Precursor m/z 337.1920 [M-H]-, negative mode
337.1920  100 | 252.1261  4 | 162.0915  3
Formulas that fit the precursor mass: C21H26N2O2 (-0.4 ppm), C18H30ClF3 (+1.4 ppm), C16H26F4N2O (+3.4 ppm); 13 CHNOPSFCl formulas within 5 ppm
MolecularFormula: C21H26N2O2
What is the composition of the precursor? C21H25N2O2-
Can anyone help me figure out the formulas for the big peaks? 252.1261 C16H16N2O-
Enter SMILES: Cc1ccccc1CCC(=O)NC(c1cccnc1)C1CCOCC1
Instrument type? Orbitrap ID-X
CE: NCE 20%
